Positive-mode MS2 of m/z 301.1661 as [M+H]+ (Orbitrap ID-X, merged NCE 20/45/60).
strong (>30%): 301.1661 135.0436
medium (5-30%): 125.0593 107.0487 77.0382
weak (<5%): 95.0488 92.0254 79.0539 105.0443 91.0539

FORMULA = C16H20N4O2
NAME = 7-(3-METHOXYBENZOYL)-3-(PROPAN-2-YL)-5H,6H,7H,8H-[1,2,4]TRIAZOLO[4,3-A]PYRAZINE
SMILES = COc1cccc(C(=O)N2CCn3c(nnc3C(C)C)C2)c1
